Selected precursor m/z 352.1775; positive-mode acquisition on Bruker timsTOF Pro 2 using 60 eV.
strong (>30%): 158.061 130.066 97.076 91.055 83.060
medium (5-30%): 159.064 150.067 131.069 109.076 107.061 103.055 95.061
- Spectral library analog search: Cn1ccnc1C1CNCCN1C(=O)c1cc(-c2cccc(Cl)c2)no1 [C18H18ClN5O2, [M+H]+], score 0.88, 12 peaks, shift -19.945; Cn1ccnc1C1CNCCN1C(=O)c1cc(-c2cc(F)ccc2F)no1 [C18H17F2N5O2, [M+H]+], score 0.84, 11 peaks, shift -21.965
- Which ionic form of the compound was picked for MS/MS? [M+H]+
- neutral_monoisotopic_mass: 351.1695
- Chemical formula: C19H21N5O2
- Formula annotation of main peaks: 158.061 C10H8NO+, 130.066 C9H8N+, 109.076 C6H9N2+, 107.061 C6H7N2+, 97.076 C5H9N2+, 95.061 C5H7N2+, 91.055 C7H7+, 83.060 C4H7N2+
- What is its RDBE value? 12
- Proposed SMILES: c1cc(C)ccc1-c1cc(C(=O)N2CCNCC2c2nccn2C)on1
- So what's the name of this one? 2-(1-methyl-1H-imidazol-2-yl)-1-[3-(4-methylphenyl)-1,2-oxazole-5-carbonyl]piperazine
